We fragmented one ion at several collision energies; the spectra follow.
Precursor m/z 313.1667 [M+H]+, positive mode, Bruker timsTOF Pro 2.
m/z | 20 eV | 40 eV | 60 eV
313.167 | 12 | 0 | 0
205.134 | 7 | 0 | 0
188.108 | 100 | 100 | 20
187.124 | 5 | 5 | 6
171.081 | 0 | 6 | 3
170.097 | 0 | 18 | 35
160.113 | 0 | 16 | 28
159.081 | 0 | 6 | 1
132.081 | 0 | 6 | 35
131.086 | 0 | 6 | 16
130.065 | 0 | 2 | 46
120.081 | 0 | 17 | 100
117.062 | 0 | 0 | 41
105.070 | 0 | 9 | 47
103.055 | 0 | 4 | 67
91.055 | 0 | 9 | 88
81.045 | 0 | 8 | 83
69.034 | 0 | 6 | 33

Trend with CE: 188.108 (C12H14NO+) dominant early, 120.081 (C8H10N+) dominant late.
Fragments	188.108 C12H14NO+; 170.097 C12H12N+; 160.113 C11H14N+; 132.081 C9H10N+; 131.086 C10H11+; 130.065 C9H8N+; 120.081 C8H10N+; 105.070 C8H9+
Formula	C17H20N4O2
Name	N-[2-(2-oxopyrrolidin-1-yl)-1-phenylethyl]-2-(1H-pyrazol-5-yl)acetamide
Smiles	c1ccc(C(CN2CCCC2=O)NC(=O)Cc2ccn[nH]2)cc1
